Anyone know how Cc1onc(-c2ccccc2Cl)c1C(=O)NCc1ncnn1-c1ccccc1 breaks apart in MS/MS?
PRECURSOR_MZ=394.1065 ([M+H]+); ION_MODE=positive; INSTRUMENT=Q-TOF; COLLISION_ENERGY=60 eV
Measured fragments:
111.000|180
114.034|43
123.001|234
131.061|74
150.011|989
158.072|49
178.006|1000
CCS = 186.4
